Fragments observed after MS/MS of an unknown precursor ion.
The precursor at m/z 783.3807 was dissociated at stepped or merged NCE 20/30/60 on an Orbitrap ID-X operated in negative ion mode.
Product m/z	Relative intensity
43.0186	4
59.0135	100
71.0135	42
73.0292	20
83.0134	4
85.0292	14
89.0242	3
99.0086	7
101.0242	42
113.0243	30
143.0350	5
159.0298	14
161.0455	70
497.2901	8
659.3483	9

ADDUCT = [M+HCOO]-
FORMULA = C38H58O14
SMILES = COC1CC(OC2CCC3(C)C(CCC4C3CCC3(C)C(C5=CC(=O)OC5)C(OC(C)=O)CC43O)C2)OC(C)C1OC1OC(CO)C(O)C(O)C1O
NAME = Urechitoxin
REPORTED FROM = Pentalinon luteum, Nerium oleander
